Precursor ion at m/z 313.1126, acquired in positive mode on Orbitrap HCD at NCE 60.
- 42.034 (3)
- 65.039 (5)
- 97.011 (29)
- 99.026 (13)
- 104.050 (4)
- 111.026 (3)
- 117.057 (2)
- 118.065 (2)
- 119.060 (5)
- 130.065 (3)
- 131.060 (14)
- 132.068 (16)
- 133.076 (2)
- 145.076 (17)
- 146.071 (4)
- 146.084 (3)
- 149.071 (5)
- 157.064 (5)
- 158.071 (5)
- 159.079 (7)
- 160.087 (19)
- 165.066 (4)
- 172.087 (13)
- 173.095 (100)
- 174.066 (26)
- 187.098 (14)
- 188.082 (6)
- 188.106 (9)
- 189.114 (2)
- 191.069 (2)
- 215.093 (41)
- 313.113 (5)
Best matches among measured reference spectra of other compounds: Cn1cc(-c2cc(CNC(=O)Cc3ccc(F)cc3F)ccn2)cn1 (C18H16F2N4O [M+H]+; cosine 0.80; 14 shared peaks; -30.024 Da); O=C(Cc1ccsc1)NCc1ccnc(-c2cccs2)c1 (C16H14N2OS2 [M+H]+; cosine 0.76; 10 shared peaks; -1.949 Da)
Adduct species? [M+H]+
Candidate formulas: C11H20O10 (-1.0 ppm), C13H23ClFO3P (-1.3 ppm), C13H14F6N2 (-2.5 ppm), C16H16N4OS (+2.7 ppm); 24 CHNOPSFCl formulas within 5 ppm
Which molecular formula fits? C16H16N4OS
What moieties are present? amide, pyridine, thiophene, pyrazole
SMILES: Cn1cc(-c2cc(CNC(=O)Cc3cccs3)ccn2)cn1
